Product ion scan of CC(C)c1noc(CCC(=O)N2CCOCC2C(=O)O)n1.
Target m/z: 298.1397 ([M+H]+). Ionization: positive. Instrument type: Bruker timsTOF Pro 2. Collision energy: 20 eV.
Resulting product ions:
large	125.0347 [C5H5N2O2+] 167.0820 [C8H11N2O2+] 298.1403 [C13H20N3O5+]
medium	86.0602 [C4H8NO+] 132.0657 [C5H10NO3+] 214.0719 252.1335 [C12H18N3O3+]
small	100.0405 [C4H6NO2+] 222.0793 280.1296 [C13H18N3O4+]
CCS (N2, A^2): 165.2
